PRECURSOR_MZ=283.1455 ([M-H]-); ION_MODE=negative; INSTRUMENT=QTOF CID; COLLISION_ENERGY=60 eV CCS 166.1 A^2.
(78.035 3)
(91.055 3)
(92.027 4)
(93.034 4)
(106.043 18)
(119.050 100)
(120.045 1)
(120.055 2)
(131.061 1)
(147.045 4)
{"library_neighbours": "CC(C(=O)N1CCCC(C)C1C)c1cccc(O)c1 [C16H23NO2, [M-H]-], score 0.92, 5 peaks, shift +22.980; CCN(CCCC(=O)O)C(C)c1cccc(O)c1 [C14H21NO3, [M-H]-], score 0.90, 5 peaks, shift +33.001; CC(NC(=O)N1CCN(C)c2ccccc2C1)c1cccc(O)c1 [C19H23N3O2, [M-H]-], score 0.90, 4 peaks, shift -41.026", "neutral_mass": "284.1525", "formula": "C17H20N2O2", "smiles": "c1(CCC(=O)N(C)C(C)c2cccnc2)cccc(O)c1"}
